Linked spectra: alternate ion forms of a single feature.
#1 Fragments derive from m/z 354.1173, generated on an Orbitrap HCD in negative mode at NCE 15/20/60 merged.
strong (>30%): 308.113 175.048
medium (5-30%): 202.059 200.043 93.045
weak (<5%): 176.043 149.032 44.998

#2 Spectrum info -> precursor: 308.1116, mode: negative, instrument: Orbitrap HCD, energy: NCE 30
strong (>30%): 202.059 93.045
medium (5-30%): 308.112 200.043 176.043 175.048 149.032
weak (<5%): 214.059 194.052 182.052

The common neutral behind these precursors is 309.1191 from 354.1173 as [M+HCOO]-; 309.1189 from 308.1116 as [M-H]-.
Composition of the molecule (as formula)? C14H14F3N5. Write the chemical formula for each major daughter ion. from the [M+HCOO]- precursor, 202.059 C8H7F3N3-; 200.043 C8H5F3N3-; 176.043 C6H5F3N3-; 175.048 C7H6F3N2-; 93.045 C5H5N2-. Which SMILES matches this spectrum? Cc1nc(NC2CN(c3ccccn3)C2)cc(C(F)(F)F)n1.
